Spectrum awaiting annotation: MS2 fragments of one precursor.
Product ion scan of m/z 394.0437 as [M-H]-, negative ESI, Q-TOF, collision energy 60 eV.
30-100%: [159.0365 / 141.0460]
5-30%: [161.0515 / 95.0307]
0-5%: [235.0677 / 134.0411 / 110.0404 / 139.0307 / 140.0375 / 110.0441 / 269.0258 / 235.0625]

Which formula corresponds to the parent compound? C17H15ClFN3O3S
What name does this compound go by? N-[3-chloro-2-(methoxymethyl)phenyl]-1-(2-fluorophenyl)-1H-pyrazole-4-sulfonamide
Write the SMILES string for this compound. COCc1c(Cl)cccc1NS(=O)(=O)c1cnn(-c2ccccc2F)c1
